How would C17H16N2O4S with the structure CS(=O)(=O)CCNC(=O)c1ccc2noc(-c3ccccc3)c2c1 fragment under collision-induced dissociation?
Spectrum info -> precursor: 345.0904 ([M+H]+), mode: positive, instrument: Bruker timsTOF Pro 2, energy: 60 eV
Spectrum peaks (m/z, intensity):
115.0539 4
116.0498 3
139.0551 90
140.0509 39
166.0663 100 C12H8N+
179.0750 5
180.0823 39 C13H10N+
194.0610 45 C13H8NO+
195.0663 27
208.0760 24
209.0852 6
222.0910 8
Ion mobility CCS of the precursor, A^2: 180.3
